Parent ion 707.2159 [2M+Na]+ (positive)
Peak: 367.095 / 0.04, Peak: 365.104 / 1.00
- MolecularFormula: C17H18N4O2S
- Determine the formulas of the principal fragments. 365.104 C17H18N4NaO2S+
- Which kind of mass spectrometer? Bruker timsTOF Pro 2
- Energy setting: 40 eV
- Collision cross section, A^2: 255.5
